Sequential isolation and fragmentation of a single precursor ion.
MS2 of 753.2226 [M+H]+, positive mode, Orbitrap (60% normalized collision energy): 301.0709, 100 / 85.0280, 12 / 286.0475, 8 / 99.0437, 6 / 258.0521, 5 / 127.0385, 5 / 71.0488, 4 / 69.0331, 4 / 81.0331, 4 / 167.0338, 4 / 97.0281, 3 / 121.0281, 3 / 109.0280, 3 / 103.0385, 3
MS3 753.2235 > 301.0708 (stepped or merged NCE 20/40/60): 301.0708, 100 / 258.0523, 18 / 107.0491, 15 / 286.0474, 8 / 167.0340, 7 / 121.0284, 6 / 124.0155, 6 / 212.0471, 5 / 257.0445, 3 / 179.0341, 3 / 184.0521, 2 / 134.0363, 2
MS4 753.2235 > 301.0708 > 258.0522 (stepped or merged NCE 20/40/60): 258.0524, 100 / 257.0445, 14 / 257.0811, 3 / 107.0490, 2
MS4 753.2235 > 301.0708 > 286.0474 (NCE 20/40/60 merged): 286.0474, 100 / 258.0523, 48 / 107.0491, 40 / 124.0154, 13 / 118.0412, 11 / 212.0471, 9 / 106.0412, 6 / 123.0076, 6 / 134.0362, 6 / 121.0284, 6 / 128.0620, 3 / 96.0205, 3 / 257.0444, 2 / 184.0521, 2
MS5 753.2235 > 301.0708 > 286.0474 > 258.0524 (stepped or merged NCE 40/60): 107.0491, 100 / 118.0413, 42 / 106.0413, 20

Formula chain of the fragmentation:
C34H41O19+ -(C18H28O13)-> C16H13O6+ -(C2H3O)-> C14H10O5+
C34H41O19+ -(C18H28O13)-> C16H13O6+ -(CH3)-> C15H10O6+ -(CO)-> C14H10O5+
Which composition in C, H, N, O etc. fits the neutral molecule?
C34H40O19
Enter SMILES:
COc1cc(O)c2c(=O)c(OC3OC(COC(=O)CC(C)(O)CC(=O)O)C(OC4OC(C)C(O)C(O)C4O)C(O)C3O)c(-c3ccc(O)cc3)oc2c1
